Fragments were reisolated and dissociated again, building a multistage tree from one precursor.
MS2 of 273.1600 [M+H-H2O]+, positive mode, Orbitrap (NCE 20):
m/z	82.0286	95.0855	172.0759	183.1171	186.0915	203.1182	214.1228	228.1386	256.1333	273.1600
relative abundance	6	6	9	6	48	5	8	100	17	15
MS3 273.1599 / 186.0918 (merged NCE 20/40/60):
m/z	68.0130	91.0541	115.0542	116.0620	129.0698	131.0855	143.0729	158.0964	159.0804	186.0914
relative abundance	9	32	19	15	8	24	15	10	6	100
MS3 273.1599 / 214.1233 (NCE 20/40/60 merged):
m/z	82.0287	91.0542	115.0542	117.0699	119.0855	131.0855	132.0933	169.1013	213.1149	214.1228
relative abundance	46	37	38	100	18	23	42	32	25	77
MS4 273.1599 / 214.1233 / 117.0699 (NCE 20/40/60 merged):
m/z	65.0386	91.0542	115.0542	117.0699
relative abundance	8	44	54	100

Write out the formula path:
C16H21N2O2+, minus C4H9NO gives C12H12NO+
C16H21N2O2+, minus C2H5NO gives C14H16NO+, minus C5H7NO gives C9H9+
Question: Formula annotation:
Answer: C16H22N2O3
Question: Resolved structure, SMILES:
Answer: CC(=CC=CC=CCc1cnco1)C(O)C(C)(C)C(N)=O
Question: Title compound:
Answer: Phthoxazolin
Question: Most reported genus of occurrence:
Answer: Streptomyces
